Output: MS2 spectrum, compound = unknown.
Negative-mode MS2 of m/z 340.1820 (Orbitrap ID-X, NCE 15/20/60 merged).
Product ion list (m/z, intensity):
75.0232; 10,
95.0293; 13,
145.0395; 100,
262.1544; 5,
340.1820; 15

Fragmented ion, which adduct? [M-H]-. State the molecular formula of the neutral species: C20H24FN3O. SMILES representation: CCN(CC)CCN1C(=O)c2ccccc2NC1c1cccc(F)c1.
